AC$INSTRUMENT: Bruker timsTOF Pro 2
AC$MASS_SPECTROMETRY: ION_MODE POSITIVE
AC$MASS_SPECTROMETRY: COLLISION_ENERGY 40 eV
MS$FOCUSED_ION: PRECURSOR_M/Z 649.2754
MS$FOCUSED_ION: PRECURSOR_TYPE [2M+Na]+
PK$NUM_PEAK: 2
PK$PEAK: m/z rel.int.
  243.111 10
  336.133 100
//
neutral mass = 313.1426
formula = C17H19N3O3
smiles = C1CCC(NC(=O)c2ccc[nH]2)C(=O)N1c1ccccc1OC
name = N-[1-(2-methoxyphenyl)-2-oxopiperidin-3-yl]-1H-pyrrole-2-carboxamide
